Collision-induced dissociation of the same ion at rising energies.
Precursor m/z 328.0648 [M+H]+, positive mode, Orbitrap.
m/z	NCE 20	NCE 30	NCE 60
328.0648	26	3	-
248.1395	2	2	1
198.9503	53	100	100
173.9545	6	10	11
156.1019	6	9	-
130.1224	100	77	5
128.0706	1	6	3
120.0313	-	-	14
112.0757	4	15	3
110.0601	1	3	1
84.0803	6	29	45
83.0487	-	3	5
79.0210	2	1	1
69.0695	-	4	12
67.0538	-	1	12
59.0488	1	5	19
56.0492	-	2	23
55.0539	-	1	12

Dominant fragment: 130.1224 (C7H16NO+) at low energy, 198.9503 (C6H4BrN2O+) at high energy.
fragments	198.9503 C6H4BrN2O+, 130.1224 C7H16NO+, 120.0313 C6H4N2O+, 112.0757 C6H10NO+, 84.0803 C5H10N+, 69.0695 C5H9+, 67.0538 C5H7+, 59.0488 C3H7O+
formula	C13H18BrN3O2
smiles	CCOCC1CCN(C(=O)Nc2ccncc2Br)C1
